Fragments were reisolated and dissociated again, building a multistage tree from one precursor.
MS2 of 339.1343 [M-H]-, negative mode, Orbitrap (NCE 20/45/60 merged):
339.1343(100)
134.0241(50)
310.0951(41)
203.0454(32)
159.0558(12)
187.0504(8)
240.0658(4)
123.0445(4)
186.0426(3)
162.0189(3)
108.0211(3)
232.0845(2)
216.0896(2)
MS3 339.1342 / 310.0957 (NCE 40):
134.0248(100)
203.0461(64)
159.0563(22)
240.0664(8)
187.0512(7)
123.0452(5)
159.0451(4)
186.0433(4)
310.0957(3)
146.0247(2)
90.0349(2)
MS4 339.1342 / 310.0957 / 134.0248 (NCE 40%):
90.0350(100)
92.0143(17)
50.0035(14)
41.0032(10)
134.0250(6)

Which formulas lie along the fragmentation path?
C19H19N2O4-, minus C2H5 gives C17H14N2O4-
formula: C19H20N2O4
smiles: CCOc1ccc(-c2n[nH]c(C)c2Oc2cccc(OC)c2)c(O)c1
